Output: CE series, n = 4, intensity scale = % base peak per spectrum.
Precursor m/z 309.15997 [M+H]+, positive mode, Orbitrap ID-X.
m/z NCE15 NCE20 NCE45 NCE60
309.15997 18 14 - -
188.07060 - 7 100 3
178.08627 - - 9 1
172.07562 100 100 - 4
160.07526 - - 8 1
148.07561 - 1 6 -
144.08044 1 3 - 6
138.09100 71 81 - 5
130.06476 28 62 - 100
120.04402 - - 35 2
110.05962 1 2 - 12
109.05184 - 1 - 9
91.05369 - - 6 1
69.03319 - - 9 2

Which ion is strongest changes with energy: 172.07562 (C11H10NO+) at the low end, 130.06476 (C9H8N+) at the high end.
Fragments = 172.07562 C11H10NO+; 138.09100 C8H12NO+; 130.06476 C9H8N+; 120.04402 C7H6NO+; 110.05962 C6H8NO+
Formula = C19H20N2O2
Name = N-(2-ETHOXYPHENYL)-3-(1H-INDOL-4-YL)PROPANAMIDE
Smiles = CCOc1ccccc1NC(=O)CCc1cccc2[nH]ccc12
